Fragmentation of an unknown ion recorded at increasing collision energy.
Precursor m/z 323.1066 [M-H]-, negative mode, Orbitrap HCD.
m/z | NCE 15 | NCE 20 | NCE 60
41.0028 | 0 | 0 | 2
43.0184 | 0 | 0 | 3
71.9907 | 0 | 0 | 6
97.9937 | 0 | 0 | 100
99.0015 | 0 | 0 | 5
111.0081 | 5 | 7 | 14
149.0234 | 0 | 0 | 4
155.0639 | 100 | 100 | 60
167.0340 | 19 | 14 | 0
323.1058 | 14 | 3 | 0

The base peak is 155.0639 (C7H11N2S-) when the collision energy is low and 97.9937 (C3H2N2S-) when it is high.
Fragments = 167.0340 C8H7O4-, 155.0639 C7H11N2S-, 111.0081 C5H3O3-, 97.9937 C3H2N2S-
Formula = C15H20N2O4S
Smiles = CC(C)(C)c1csc(NC(=O)C2C3CCC(O3)C2C(=O)O)n1
Name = 3-[(4-tert-butyl-1,3-thiazol-2-yl)carbamoyl]-7-oxabicyclo[2.2.1]heptane-2-carboxylic acid
